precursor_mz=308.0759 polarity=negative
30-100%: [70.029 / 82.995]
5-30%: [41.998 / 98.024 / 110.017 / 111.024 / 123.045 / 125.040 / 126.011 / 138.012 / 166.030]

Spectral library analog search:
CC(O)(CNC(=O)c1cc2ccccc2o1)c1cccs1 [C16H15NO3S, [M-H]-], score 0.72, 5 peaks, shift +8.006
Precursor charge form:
[M-H]-
What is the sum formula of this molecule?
C15H16FNO3S
Determine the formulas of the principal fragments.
98.024 C4H4NO2-, 82.995 C4H3S-, 70.029 C3H4NO-
Loss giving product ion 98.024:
C11H11FOS
Report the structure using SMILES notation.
COc1ccc(C(=O)NCC(C)(O)c2cccs2)cc1F
Instrument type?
Orbitrap ID-X
CE:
60% (normalized)
